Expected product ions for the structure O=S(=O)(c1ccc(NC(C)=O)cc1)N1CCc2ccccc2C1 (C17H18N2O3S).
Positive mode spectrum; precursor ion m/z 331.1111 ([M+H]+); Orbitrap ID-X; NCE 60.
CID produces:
{44.979 5.9 | 65.038 100.0 | 92.049 15.6 | 93.033 47.7 | 105.069 4.6 | 106.065 5.2 | 108.044 51.1 | 110.060 4.9 | 123.091 2.6 | 125.015 6.0 | 130.065 6.6 | 132.080 51.3 | 134.060 64.5 | 134.096 10.9 | 146.018 4.1 | 156.011 3.3}
